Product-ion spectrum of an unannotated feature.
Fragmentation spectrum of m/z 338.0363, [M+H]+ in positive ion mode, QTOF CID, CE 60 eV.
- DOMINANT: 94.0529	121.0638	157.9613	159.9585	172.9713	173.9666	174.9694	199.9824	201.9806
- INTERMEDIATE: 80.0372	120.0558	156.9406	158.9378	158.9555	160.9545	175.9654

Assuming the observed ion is [M+H]+, M is 338.0363 - 1.0073 = 337.0290 Da.
The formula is C11H12BrN7O (+1.0 ppm, RDBE 9).
Which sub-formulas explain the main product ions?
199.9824 C6H7BrN3+, loss of C5H6N4O
173.9666 C4H5BrN3+, loss of C7H8N4O
158.9555 C4H4BrN2+, loss of C7H9N5O
156.9406 C4H2BrN2+, loss of C7H11N5O
94.0529 C5H6N2+, loss of C6H7BrN5O
Fragment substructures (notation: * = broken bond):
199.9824 *CN(C)c1ncc(Br)cn1
173.9666 *N(*)c1ncc(Br)cn1
158.9555 *c1ncc(Br)cn1
156.9406 *c1ncc(Br)cn1
Annotated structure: 3-{[(5-bromopyrimidin-2-yl)(methyl)amino]methyl}-5H,6H,7H,8H-[1,2,4]triazolo[4,3-a]pyrazin-8-one (C11H12BrN7O), CN(Cc1nnc2n1CCNC2=O)c1ncc(Br)cn1
